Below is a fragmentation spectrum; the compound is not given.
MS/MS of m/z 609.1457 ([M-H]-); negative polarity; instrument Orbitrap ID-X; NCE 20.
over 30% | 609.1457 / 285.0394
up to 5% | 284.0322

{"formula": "C27H30O16", "np_class": "Shikimates and Phenylpropanoids / Flavonoids / Flavonols", "smiles": "c1(-c2ccc(O)cc2)oc2cc(O)cc(O)c2c(=O)c1OC1OC(COC2OC(CO)C(O)C(O)C2O)C(O)C(O)C1O", "name": "Kaempferol 3-O-gentiobioside", "reported_from": "Senna alata, Tribulus terrestris, Meconopsis horridula, among others"}
